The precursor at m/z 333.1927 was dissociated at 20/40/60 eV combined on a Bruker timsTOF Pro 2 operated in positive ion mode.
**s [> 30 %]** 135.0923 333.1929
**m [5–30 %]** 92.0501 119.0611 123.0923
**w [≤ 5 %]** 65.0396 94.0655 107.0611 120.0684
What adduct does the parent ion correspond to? [M+H]+. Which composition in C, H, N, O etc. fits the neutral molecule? C17H24N4O3. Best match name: 5-[(tert-butoxy)methyl]-N-{[3-(dimethylamino)pyridin-2-yl]methyl}-1,2-oxazole-3-carboxamide. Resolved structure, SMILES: CN(C)c1cccnc1CNC(=O)c1cc(COC(C)(C)C)on1.
